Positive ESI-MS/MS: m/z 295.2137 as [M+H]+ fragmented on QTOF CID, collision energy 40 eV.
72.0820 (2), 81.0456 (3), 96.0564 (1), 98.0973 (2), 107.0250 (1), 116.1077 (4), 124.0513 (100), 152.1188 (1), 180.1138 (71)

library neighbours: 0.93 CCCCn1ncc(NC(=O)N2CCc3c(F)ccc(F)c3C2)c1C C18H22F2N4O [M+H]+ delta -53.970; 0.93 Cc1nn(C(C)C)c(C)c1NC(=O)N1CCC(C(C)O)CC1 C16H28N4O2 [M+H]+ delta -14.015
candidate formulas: C13H31N2O3P (-2.7 ppm), C15H26N4O2 (+2.9 ppm), C10H27ClN8 (+5.8 ppm); 10 CHNOPSFCl formulas within 10 ppm
formula: C15H26N4O2
fragments: 180.1138 C9H14N3O+; 124.0513 C5H6N3O+; 116.1077 C6H14NO+; 81.0456 C4H5N2+
smiles: CCCCn1ncc(NC(=O)N2CCCOC(C)C2)c1C
